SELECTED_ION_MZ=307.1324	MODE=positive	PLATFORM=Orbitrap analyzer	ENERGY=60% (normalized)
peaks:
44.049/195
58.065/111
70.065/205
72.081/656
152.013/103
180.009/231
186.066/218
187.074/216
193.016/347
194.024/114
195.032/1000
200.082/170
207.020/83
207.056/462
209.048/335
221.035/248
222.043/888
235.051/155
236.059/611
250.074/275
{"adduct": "[M+H]+", "formula": "C15H19ClN4O", "smiles": "COc1cc2ncnc(N3CCCN(C)CC3)c2cc1Cl"}
